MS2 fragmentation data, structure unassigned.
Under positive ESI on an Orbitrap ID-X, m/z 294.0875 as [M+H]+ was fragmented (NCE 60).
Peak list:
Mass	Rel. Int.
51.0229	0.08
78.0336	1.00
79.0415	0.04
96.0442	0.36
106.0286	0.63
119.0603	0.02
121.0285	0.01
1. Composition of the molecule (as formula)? C16H11N3O3
2. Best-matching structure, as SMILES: c1oc2ccccc2c(=O)c1C=NNC(=O)c1cccnc1
3. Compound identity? STAT5 Inhibitor
